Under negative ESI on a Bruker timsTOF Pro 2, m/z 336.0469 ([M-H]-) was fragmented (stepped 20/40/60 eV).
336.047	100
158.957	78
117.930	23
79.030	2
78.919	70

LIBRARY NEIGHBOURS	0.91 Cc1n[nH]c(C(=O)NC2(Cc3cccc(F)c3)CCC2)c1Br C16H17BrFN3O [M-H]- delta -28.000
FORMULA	C13H16BrN5O
FRAGMENTS	158.957 C4H4BrN2-; 78.919 Br-
DIAGNOSTIC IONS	78.919 = bromide
NAME	4-bromo-3-methyl-N-{2-methyl-5H,6H,7H,8H-imidazo[1,2-a]pyridin-6-yl}-1H-pyrazole-5-carboxamide
SMILES	c12nc(C)cn1CC(NC(=O)c1[nH]nc(C)c1Br)CC2
